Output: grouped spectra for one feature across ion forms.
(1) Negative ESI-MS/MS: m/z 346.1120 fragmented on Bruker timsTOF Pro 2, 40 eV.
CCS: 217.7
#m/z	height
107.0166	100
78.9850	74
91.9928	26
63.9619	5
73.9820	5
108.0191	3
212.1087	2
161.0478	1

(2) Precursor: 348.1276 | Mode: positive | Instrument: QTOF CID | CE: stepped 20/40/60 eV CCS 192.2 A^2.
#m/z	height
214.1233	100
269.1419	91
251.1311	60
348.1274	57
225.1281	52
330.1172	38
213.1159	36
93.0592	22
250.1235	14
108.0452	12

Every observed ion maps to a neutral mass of 347.1193 from 346.1120 as [M-H]-; 347.1203 from 348.1276 as [M+H]+.
Formula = C18H21NO4S
Fragments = from the [M+H]+ precursor, 330.1172 C18H20NO3S+, 269.1419 C17H19NO2+, 250.1235 C17H16NO+, 214.1233 C14H16NO+, 108.0452 C6H6NO+
Name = N-[4-(3,5-dimethylphenoxy)phenyl]-2-methanesulfonylpropanamide
Smiles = Cc1cc(C)cc(Oc2ccc(NC(=O)C(C)S(C)(=O)=O)cc2)c1
